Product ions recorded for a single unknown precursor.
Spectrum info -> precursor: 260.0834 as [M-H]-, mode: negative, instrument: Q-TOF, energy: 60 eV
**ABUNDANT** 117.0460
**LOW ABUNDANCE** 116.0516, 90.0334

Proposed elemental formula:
C16H11N3O
Structure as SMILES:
c1ccc(C#N)c(NC(=O)c2c[nH]c3ccccc23)c1
